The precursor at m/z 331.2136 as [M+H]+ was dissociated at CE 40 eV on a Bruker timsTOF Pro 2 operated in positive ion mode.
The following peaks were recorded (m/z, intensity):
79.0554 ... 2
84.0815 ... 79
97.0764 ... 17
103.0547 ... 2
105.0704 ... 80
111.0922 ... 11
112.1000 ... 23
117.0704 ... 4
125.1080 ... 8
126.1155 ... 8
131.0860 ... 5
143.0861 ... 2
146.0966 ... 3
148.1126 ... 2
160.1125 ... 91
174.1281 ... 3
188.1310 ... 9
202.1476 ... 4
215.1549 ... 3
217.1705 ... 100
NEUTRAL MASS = 330.2056
PRECURSOR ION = C18H27N4O2+
FRAGMENTS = 217.1705 C14H21N2+, 160.1125 C11H14N+, 105.0704 C8H9+
FORMULA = C18H26N4O2
RDBE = 8
GROUPS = methoxy, tertiary amine, benzene ring, piperazine
NAME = 1-{1-[3-(methoxymethyl)-1,2,4-oxadiazol-5-yl]ethyl}-4-(2-phenylethyl)piperazine
SMILES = COCc1noc(C(C)N2CCN(CCc3ccccc3)CC2)n1
